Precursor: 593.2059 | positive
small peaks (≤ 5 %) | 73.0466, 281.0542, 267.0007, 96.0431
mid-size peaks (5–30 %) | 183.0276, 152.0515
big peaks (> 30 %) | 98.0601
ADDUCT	[2M+H]+
FORMULA	C14H17FN2O2S
GROUPS	amide, lactam, thioether, benzene ring, aryl fluoride
SMILES	CSCc1cc(C(=O)NC2CC(=O)N(C)C2)ccc1F
INSTRUMENT	Bruker timsTOF Pro 2
COLLISION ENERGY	60 eV
CCS	222.0
